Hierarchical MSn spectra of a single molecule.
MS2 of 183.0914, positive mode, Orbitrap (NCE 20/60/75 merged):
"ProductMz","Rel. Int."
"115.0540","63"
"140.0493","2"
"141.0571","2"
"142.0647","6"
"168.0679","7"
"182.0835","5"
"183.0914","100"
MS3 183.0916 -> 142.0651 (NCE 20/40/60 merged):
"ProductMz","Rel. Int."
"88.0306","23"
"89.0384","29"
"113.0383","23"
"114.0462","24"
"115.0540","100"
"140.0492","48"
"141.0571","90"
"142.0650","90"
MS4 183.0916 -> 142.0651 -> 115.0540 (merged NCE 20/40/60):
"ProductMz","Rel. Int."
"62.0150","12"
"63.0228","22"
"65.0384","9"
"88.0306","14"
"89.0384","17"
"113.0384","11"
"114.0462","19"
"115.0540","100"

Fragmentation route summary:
C12H11N2+ -(C2H3N)-> C10H8N+ -(CHN)-> C9H7+
- What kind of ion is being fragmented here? [M+H]+
- Which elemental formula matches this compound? C12H10N2
- Inferred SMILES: Cc1nccc2c1[nH]c1ccccc12
- Name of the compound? Harman
